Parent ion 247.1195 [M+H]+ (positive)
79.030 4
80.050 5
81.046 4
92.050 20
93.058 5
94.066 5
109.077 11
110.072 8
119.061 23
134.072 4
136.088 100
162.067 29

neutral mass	246.1117
formula	C12H14N4O2
smiles	C#CC(CO)NC(=O)Nc1ccc(C2CC2)nn1
instrument	Bruker timsTOF Pro 2
collision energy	40 eV
ccs	157.1
